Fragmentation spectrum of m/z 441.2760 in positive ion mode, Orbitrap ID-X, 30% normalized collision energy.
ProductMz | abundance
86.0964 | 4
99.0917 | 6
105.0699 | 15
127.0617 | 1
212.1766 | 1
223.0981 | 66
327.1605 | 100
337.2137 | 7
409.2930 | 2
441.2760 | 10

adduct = [M+H]+
neutral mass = 440.2688
precursor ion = C27H33N6+
formula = C27H32N6
rdbe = 15
class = Substituted pyrroles
smiles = C1CN(Cc2ccc(-c3cc4c(NC(C)c5ccccc5)ncnc4[nH]3)cc2)CCN1CC
